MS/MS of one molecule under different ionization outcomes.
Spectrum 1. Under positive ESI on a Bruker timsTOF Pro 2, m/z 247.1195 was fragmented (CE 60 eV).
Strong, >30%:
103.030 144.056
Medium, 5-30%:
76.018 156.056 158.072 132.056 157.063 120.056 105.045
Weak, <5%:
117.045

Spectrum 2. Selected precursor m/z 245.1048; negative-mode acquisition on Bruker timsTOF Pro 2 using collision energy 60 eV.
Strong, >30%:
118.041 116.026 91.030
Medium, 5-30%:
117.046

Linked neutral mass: 246.1122 from 247.1195 as [M+H]+; 246.1121 from 245.1048 as [M-H]-
{"formula": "C12H14N4O2", "fragments": "from the [M-H]- precursor, 118.041 C6H4N3-; 117.046 C7H5N2-; 116.026 C6H2N3-; 91.030 C5H3N2-", "smiles": "c1(C#N)ccc(NC2CCN(C(=O)OC)C2)nc1", "name": "methyl 3-[(5-cyanopyridin-2-yl)amino]pyrrolidine-1-carboxylate"}
